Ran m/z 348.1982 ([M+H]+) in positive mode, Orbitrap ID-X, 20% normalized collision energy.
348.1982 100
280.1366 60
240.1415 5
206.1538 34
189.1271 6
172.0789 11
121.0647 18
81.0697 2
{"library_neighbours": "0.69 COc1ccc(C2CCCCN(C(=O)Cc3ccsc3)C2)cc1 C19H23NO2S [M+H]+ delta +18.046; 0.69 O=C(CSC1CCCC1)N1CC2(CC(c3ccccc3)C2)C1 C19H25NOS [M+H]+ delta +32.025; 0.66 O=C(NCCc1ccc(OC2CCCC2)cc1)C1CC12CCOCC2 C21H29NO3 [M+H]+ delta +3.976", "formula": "C20H29NO2S", "smiles": "C1CCCC1SCC(=O)N1CCCCC(c2ccc(OC)cc2)C1"}
